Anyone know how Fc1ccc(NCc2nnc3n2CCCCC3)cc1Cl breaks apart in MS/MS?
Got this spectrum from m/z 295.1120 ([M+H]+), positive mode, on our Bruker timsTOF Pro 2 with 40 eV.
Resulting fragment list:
82.041 [3][C3H4N3+] 83.049 [8][C3H5N3+] 96.056 [35][C4H6N3+] 96.082 [8] 110.072 [2][C5H8N3+] 122.072 [5][C6H8N3+] 123.079 [6][C6H9N3+] 136.087 [7][C7H10N3+] 138.103 [100][C7H12N3+] 150.103 [49][C8H12N3+] 158.017 [34][C7H6ClFN+]
CCS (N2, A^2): 167.7
